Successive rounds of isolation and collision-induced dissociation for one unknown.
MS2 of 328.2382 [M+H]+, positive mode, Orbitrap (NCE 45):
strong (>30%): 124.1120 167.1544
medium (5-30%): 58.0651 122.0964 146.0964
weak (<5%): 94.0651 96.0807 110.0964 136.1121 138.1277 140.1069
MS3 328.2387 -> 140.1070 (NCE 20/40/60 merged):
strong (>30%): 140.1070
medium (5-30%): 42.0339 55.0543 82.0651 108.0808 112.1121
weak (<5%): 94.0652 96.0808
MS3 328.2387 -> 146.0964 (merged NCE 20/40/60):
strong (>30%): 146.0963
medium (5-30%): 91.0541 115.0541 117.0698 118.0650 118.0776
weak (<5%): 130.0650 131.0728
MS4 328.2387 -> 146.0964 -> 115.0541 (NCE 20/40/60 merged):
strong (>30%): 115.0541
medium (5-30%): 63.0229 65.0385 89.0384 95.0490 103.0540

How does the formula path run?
C20H30N3O+ -(C12H16N2)-> C8H14NO+
C20H30N3O+ -(C10H18N2O)-> C10H12N+ -(CH5N)-> C9H7+
{"formula": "C20H29N3O", "smiles": "CN1CCCC2(CCN(CC(=O)Nc3ccc4c(c3)CCC4)C2)C1"}
